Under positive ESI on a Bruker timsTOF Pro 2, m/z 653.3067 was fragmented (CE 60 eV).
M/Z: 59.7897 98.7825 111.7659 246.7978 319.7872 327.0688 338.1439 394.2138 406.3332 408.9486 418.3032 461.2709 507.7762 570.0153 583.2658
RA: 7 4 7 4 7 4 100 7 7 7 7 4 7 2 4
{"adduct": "[2M+Na]+", "formula": "C17H21N3O3"}
